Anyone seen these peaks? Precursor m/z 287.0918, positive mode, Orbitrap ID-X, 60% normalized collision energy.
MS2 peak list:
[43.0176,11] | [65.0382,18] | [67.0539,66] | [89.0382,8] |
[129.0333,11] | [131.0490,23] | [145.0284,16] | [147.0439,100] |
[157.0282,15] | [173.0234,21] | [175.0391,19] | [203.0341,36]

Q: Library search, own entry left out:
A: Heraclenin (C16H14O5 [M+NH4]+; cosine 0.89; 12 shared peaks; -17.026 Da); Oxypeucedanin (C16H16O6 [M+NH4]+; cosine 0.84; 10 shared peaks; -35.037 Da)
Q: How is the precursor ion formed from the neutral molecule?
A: [M+H-H2O]+
Q: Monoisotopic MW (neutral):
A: 304.0947
Q: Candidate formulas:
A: C16H16O6 (+1.3 ppm), C9H22ClFN4S2 (-2.5 ppm), C8H14FN8O2P (-3.4 ppm), C9H14ClFN8O (-4.0 ppm); 29 CHNOPSFCl formulas within 5 ppm
Q: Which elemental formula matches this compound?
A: C16H16O6
Q: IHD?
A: 9
Q: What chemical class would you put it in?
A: Furanocoumarins
Q: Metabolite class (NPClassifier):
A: Shikimates and Phenylpropanoids / Coumarins
Q: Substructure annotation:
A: alcohol; benzene ring; furan
Q: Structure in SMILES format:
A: CC(C)(O)C(O)COc1c2occc2cc2ccc(=O)oc12
Q: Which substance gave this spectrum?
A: Heraclenol
Q: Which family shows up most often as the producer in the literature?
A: Rutaceae
